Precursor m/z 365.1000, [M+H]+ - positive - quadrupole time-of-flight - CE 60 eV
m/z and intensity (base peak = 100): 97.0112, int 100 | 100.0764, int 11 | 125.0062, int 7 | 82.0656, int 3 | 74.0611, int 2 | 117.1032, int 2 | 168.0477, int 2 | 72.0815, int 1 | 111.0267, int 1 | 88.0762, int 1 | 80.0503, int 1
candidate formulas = C10H26ClN4O2PS2 (+1.1 ppm), C13H19F2N4O2PS (-2.0 ppm), C15H14F2N6OS (+2.6 ppm), C17H20N2O3S2 (+3.3 ppm), C9H14ClF5N8 (-6.3 ppm); 136 CHNOPSFCl formulas within 10 ppm
formula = C17H20N2O3S2
smiles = O=C(Cc1cccs1)NCC1CN(C(=O)Cc2cccs2)CCO1
